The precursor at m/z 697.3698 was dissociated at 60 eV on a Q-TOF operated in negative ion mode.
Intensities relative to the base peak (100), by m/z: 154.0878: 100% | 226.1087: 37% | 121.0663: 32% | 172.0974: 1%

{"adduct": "[2M-H]-", "formula": "C19H27NO5", "name": "3-[3-(2,5-dimethylphenoxy)-N-(oxan-4-yl)propanamido]propanoic acid", "smiles": "Cc1ccc(C)c(OCCC(=O)N(CCC(=O)O)C2CCOCC2)c1"}
